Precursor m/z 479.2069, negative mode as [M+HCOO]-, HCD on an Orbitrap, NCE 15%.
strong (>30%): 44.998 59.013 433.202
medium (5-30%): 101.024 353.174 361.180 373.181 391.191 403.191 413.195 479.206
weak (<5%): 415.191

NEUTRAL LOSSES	CH2O2 (formic acid from the adduct) to 433.202
FORMULA	C24H31FO6
GROUPS	ester; ketone; alcohol; steroid-type tetracycle
SMILES	CC(=O)OCC(=O)C1(O)C(C)CC2C3CCC4=CC(=O)C=CC4(C)C3(F)C(O)CC21C
NAME	Dexamethasone acetate
